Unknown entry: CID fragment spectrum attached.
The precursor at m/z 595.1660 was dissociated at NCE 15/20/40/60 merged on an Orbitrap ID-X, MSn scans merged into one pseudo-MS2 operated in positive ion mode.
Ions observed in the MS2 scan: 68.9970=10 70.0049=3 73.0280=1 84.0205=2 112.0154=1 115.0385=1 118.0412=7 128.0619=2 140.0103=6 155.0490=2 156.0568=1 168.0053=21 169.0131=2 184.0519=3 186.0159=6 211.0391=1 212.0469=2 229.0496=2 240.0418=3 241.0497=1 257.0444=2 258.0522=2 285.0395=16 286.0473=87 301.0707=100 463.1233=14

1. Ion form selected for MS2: [M+H]+
2. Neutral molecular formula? C27H30O15
3. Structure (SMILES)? C1(Oc2cc3occ(-c4ccc(O)cc4)c(=O)c3c(O)c2OC)OC(COC2OCC(O)C(O)C2O)C(O)C(O)C1O
4. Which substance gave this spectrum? Tectorigenin 7-O-xylosylglucoside
